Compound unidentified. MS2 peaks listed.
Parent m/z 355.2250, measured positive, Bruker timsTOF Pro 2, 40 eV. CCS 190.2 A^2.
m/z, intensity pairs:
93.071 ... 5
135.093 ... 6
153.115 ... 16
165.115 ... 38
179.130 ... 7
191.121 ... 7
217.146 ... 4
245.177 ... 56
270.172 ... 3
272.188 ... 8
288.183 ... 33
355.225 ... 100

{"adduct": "[M+H]+", "formula": "C19H26N6O", "smiles": "CCc1nnc(N2CC3CCCC3(c3nnc(C4CC4)o3)C2)nc1CC"}
